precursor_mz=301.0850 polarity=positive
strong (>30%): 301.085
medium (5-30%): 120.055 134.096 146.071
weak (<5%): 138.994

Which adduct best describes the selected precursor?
[M+H]+
Formulas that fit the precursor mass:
C15H13ClN4O (-0.2 ppm), C8H12F4N6S (-1.0 ppm), C12H22ClFOS2 (-2.5 ppm), C14H17ClO5 (+4.2 ppm), C13H17O6P (+4.8 ppm); 28 CHNOPSFCl formulas within 5 ppm
State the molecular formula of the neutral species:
C15H13ClN4O
What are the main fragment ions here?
146.071 C8H8N3+; 138.994 C7H4ClO+; 120.055 C6H6N3+
Structure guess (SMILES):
CC(NC(=O)c1ccc(Cl)cc1)c1nnc2ccccn12
MS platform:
Orbitrap ID-X
Energy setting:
NCE 20
